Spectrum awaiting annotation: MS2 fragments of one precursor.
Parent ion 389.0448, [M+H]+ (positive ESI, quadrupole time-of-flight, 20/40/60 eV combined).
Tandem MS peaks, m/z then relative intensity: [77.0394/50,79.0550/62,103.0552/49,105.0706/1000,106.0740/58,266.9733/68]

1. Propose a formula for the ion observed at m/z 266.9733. C11H5Cl2N2O2+
2. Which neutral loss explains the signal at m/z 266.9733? C8H10O
3. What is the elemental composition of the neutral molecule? C19H14Cl2N2O3
4. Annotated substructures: ester, benzene ring, aryl chloride
5. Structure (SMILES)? Cc1cccc(COC(=O)c2ccccc2-n2ncc(Cl)c(Cl)c2=O)c1
